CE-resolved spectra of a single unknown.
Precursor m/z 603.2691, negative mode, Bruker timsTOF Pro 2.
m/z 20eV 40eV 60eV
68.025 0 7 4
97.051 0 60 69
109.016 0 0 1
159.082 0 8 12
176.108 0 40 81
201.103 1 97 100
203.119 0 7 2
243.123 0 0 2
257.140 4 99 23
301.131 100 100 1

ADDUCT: [2M-H]-
FRAGMENTS: 301.131 C15H17N4O3-; 257.140 C14H17N4O-; 176.108 C11H14NO-; 159.082 C11H11O-; 97.051 C3H5N4-
FORMULA: C15H18N4O3
SMILES: Cc1ccc(CCC(=O)Nc2ncn(CC(=O)O)n2)c(C)c1
